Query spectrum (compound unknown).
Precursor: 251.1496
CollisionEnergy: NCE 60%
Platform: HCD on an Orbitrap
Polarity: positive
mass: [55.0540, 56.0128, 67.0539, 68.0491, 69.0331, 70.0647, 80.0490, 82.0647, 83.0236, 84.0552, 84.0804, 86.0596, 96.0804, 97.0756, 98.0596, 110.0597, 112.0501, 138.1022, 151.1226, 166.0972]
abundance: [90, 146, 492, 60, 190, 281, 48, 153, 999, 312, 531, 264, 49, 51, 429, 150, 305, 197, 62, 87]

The [M+H]+ assignment implies a neutral mass of 251.1496 - 1.0073 = 250.1423 Da.
Formula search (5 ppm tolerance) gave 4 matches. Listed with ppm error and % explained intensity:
C7H19ClN8 +0.8 ppm, 43%
C12H18N4O2 -2.6 ppm, 100%
C11H22O6 +2.7 ppm, 2%
Flag: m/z 83.0236 has no C7H19ClN8-derived formula; C12H18N4O2 gives C3H3N2O+.
Final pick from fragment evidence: C12H18N4O2, at -2.6 ppm, RDBE 6.
Fragment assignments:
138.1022 C7H12N3+, loss of C5H7NO2
112.0501 C4H6N3O+, loss of C8H13NO
98.0596 C5H8NO+, loss of C7H11N3O
86.0596 C4H8NO+, loss of C8H11N3O
84.0804 C5H10N+, loss of C7H9N3O2; tetrahydropyridinium (piperidine type)
84.0552 C3H6N3+, loss of C9H13NO2
83.0236 C3H3N2O+, loss of C9H16N2O
70.0647 C4H8N+, loss of C8H11N3O2; pyrrolinium (proline/pyrrolidine immonium)
67.0539 C5H7+, loss of C7H12N4O2
Putative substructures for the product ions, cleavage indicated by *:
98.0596 *C(*)N1CCCC1=O
86.0596 *N1CCCC1=O
84.0804 *C1CCCN(*)C1
83.0236 *c1nnc(C)o1
The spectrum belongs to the C12H18N4O2 compound Cc1nnc(N2CCCC(N3CCCC3=O)C2)o1.
